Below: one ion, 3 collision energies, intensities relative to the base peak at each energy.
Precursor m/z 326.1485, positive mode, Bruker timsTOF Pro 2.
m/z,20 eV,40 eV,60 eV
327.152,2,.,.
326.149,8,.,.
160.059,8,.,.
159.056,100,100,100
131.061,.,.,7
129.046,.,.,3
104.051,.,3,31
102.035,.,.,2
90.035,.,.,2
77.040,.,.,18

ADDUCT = [M+H]+
FRAGMENTS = 159.056 C9H7N2O+
FORMULA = C16H18F3N3O
SMILES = C(F)(F)(F)C1CCCCCN1C(=O)c1nn(C)c2ccccc12
